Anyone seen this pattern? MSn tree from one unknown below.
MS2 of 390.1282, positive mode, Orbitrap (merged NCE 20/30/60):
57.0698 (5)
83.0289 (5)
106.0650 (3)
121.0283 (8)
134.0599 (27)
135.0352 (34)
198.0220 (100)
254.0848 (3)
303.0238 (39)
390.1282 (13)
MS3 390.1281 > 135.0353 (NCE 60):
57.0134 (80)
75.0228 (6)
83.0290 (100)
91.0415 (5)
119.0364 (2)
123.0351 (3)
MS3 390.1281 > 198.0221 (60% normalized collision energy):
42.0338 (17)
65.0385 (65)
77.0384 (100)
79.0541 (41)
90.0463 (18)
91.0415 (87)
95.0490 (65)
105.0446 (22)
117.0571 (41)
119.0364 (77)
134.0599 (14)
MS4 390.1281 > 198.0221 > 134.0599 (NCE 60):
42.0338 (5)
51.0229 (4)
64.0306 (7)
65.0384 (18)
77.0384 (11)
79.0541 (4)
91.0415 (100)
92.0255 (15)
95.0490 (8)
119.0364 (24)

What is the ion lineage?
C19H21FN3O3S+ -(C12H17NO3S)-> C7H4FN2+
{"adduct": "[M+H]+", "formula": "C19H20FN3O3S", "smiles": "CCCCN(C)S(=O)(=O)c1ccccc1-c1nc(-c2ccc(F)cc2)no1", "name": "N-BUTYL-2-[3-(4-FLUOROPHENYL)-1,2,4-OXADIAZOL-5-YL]-N-METHYLBENZENE-1-SULFONAMIDE"}
